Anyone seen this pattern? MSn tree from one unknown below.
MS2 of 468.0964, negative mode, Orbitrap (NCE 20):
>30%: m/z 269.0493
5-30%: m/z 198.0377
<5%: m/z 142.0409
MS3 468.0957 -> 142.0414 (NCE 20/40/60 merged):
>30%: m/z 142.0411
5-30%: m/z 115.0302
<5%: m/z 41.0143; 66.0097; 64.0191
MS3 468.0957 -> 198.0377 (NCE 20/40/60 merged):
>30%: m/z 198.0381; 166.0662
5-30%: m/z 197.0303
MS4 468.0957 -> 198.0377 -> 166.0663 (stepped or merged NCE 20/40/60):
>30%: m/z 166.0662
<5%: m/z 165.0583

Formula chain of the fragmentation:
C25H18N5OS2- -(C13H10N4OS)-> C12H8NS- -(S)-> C12H8N-
Precursor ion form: [M-H]-. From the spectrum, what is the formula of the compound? C25H19N5OS2. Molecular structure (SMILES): C(=O)(C(CC)Sc1nnc2c(n1)[nH]c1ccccc12)N1c2ccccc2Sc2ccccc21. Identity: inauhzin.
